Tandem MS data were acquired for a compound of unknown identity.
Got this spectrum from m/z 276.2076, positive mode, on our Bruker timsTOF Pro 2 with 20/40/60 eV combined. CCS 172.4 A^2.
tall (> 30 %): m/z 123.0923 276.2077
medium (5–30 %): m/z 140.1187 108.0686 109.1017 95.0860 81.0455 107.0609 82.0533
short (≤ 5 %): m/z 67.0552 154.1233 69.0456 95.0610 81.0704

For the [M+H]+ case the neutral comes to 276.2076 - 1.0073 = 275.2003 Da.
5 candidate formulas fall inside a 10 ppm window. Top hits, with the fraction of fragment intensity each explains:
C16H25N3O +2.0 ppm, 93%
C13H26FN3O2 -2.1 ppm, 24%
C14H30NO2P -4.0 ppm, 10%
C9H22FN9 +7.6 ppm, 88%
Second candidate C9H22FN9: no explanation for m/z 154.1233. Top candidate C16H25N3O: C9H16NO+.
Preferred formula C16H25N3O -- +2.0 ppm, RDBE 6, strongest fragment support.
Fragment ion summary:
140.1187 C7H14N3+, loss of C9H12O
123.0923 C7H11N2+, loss of C9H15NO
109.1017 C8H13+, loss of C8H13N3O
108.0686 C6H8N2+, loss of C10H18NO
107.0609 C6H7N2+, loss of C10H19NO
95.0860 C7H11+, loss of C9H15N3O
81.0455 C4H5N2+, loss of C12H21NO
Fragment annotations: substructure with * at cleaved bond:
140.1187 *NC(c1ncc[nH]1)C(C)C
123.0923 *C(c1ncc[nH]1)C(C)C
109.1017 *CC1CC2CCC1C2
95.0860 *C1CC2CCC1C2
All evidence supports C16H25N3O with the connectivity CC(C)C(NC(=O)CC1CC2CCC1C2)c1ncc[nH]1.
